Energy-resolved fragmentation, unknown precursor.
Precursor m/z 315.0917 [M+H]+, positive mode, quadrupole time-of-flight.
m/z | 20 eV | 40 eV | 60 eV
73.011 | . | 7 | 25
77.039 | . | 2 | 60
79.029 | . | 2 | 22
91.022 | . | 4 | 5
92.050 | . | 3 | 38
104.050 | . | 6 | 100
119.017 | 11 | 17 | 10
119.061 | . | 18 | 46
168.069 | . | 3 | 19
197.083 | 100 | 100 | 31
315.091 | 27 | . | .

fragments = 197.083 C11H9N4+; 119.017 C4H7O2S+; 77.039 C6H5+; 73.011 C3H5S+
formula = C15H14N4O2S
name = 2-methyl-3-({3-phenyl-[1,2,4]triazolo[4,3-b]pyridazin-6-yl}sulfanyl)propanoic acid
smiles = c1cc(SCC(C)C(=O)O)nn2c(-c3ccccc3)nnc12
